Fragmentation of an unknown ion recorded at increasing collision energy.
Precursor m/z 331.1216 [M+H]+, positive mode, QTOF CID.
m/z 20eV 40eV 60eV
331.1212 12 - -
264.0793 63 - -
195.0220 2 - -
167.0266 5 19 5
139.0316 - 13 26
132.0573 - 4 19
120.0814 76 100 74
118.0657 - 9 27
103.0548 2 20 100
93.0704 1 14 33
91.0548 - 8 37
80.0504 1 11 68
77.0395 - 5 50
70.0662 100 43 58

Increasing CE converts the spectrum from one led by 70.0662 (C4H8N+) to one led by 103.0548 (C8H7+).
Question: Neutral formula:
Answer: C18H19ClN2O2
Question: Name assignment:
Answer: 2-[1-(6-chloro-3,4-dihydro-2H-1-benzopyran-3-carbonyl)pyrrolidin-2-yl]-1H-pyrrole
Question: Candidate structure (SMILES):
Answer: O=C(C1COc2ccc(Cl)cc2C1)N1CCCC1c1ccc[nH]1
